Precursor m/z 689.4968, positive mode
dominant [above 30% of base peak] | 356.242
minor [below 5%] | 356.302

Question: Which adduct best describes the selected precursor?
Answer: [2M+Na]+
Question: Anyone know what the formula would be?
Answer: C18H31N5O
Question: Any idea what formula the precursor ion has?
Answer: C36H62N10NaO2+
Question: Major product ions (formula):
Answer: 356.242 C18H31N5NaO+
Question: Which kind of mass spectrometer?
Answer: Bruker timsTOF Pro 2
Question: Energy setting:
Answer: 20 eV
Question: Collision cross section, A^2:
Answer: 270.1
